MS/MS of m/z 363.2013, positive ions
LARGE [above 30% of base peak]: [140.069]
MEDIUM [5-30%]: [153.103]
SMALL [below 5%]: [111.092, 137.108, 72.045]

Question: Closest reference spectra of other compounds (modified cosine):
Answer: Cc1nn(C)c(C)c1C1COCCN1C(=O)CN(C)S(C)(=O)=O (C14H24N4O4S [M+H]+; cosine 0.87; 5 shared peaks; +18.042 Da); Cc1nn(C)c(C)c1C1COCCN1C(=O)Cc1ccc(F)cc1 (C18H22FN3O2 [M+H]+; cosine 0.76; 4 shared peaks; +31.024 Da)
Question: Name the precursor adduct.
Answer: [M+H]+
Question: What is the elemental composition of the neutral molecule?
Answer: C16H25F3N4O2
Question: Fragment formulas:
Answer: 140.069 C5H9F3N+, 111.092 C6H11N2+, 72.045 C3H6NO+
Question: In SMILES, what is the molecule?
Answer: Cc1nn(C)c(C)c1C1COCCN1C(=O)C(C)N(C)CC(F)(F)F
Question: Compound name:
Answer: 2-[methyl(2,2,2-trifluoroethyl)amino]-1-[3-(1,3,5-trimethyl-1H-pyrazol-4-yl)morpholin-4-yl]propan-1-one
Question: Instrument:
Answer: Bruker timsTOF Pro 2
Question: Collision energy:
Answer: 40 eV
Question: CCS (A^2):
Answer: 180.5
